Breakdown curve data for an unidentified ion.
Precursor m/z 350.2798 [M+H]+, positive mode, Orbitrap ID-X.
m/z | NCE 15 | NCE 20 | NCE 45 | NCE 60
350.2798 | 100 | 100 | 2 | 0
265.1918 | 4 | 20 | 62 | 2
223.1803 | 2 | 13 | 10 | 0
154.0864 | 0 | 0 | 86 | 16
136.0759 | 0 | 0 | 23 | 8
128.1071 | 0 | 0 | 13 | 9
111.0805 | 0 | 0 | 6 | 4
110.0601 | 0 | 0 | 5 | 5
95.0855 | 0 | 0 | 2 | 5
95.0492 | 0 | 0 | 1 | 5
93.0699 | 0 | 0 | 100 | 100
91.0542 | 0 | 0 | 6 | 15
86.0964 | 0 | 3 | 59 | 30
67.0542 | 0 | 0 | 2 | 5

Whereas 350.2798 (C20H36N3O2+) is the most intense fragment under gentle conditions, 93.0699 (C7H9+) prevails under harsh ones.
{"fragments": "265.1918 C15H25N2O2+, 223.1803 C13H23N2O+, 154.0864 C8H12NO2+, 136.0759 C8H10NO+, 128.1071 C7H14NO+, 93.0699 C7H9+, 91.0542 C7H7+, 86.0964 C5H12N+", "formula": "C20H35N3O2", "smiles": "O=C(NCC1(N2CCCCC2)CCCCC1)N1C2CCC1CC(O)C2"}
